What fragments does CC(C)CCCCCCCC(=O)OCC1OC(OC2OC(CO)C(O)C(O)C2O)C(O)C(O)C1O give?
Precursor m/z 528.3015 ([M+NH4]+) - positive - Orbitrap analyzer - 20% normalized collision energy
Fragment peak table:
85.028 4
95.086 3
127.039 13
145.050 11
151.148 5
295.191 4
313.201 28
331.212 100
